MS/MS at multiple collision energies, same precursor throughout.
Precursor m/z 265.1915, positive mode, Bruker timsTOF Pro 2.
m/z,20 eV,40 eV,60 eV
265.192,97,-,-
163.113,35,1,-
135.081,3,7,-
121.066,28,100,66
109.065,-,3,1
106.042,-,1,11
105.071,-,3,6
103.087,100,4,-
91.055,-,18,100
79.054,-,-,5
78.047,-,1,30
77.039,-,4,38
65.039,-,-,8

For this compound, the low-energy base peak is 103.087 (C4H11N2O+) and the high-energy base peak is 91.055 (C7H7+).
1. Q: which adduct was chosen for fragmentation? [M+H]+
2. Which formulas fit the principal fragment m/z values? 163.113 C11H15O+, 121.066 C8H9O+, 106.042 C7H6O+, 103.087 C4H11N2O+, 91.055 C7H7+, 78.047 C6H6+, 77.039 C6H5+
3. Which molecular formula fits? C15H24N2O2
4. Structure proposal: CC(C)(Cc1cccc(OC)c1)NC(=O)CN(C)C
